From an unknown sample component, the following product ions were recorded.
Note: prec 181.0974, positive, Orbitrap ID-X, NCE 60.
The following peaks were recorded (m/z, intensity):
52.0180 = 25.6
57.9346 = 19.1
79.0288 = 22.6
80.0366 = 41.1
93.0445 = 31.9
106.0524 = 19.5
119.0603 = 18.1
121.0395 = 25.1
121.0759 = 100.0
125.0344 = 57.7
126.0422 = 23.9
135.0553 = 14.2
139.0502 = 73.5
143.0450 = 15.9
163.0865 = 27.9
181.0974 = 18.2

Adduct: [M+H]+
Formula: C9H12N2O2
Smiles: CC1CCCc2ncc(C(=O)O)n21
